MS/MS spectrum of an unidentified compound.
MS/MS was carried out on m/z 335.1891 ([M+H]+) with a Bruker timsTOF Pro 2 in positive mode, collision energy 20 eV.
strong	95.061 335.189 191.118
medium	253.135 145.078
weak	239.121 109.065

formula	C17H23FN4O2
smiles	Cc1cc(C)c(C(=O)NCC2CC(F)CN2Cc2cnn(C)c2)o1
